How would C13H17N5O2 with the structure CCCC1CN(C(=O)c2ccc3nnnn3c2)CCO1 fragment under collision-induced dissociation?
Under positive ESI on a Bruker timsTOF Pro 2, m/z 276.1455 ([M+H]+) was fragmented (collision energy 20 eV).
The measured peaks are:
Intense [above 30% of base peak]: m/z 220.1457
Moderate [5-30%]: m/z 107.0608, 119.0246, 121.0401, 126.0919, 128.1074, 176.0823, 276.1468
Faint [below 5%]: m/z 86.0599, 121.0765, 179.1187
